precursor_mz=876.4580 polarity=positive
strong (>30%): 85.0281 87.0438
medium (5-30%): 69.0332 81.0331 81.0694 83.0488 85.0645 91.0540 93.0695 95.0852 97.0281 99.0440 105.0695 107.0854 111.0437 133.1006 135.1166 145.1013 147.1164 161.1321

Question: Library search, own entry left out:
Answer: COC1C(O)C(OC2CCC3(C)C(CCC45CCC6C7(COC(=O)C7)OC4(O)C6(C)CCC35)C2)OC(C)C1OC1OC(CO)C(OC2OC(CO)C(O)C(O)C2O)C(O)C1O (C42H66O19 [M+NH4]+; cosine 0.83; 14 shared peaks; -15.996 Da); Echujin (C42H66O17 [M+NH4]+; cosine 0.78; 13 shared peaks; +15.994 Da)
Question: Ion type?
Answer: [M+NH4]+
Question: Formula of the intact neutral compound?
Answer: C42H66O18
Question: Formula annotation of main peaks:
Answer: 87.0438 C4H7O2+, 85.0645 C5H9O+, 85.0281 C4H5O2+
Question: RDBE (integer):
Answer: 10
Question: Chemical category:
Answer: Steroid lactones
Question: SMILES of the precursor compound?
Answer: COC1CC(OC2CCC3(C)C(CCC4C3CCC3(C)C(C5=CC(=O)OC5)C(O)CC43O)C2)OC(C)C1OC1OC(COC2OC(CO)C(O)C(O)C2O)C(O)C(O)C1O
Question: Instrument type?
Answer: Orbitrap ID-X
Question: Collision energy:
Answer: NCE 60
